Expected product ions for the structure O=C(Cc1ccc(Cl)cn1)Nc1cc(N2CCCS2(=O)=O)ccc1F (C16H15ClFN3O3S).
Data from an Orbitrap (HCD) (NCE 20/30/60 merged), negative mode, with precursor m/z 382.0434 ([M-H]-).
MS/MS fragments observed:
M/Z, I, label
126.0110, 1000, 
151.9902, 186, C7H3ClNO-
382.0431, 107, C16H14ClFN3O3S-
229.0445, 54, 
63.9619, 51, O2S-
137.0514, 44, C7H6FN2-
362.0368, 32, C16H13ClN3O3S-
270.0432, 27, C14H9ClN3O-
